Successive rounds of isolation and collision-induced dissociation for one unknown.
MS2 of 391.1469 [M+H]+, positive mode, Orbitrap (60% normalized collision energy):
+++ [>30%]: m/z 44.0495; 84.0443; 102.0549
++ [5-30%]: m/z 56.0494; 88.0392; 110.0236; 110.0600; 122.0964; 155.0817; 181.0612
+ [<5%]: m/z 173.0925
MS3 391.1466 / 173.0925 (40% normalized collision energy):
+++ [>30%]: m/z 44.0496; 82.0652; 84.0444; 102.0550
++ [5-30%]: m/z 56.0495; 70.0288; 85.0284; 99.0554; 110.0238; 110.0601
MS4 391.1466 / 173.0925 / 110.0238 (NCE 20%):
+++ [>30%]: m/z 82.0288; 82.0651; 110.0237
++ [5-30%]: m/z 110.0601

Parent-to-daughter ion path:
C14H23N4O9+, minus C7H10N2O6 gives C7H13N2O3+, minus C2H9NO gives C5H4NO2+
What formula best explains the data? C14H22N4O9. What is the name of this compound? Epitalon. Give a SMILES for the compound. CC(N)C(=O)NC(CCC(=O)O)C(=O)NC(CC(=O)O)C(=O)NCC(=O)O.
